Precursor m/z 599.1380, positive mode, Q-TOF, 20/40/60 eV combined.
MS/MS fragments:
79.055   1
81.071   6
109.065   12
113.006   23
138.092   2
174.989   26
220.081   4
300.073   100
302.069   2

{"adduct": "[2M+H]+", "formula": "C13H17NO3S2", "smiles": "CS(=O)(=O)c1ccc(CNC(=O)C2CC2C2CC2)s1"}
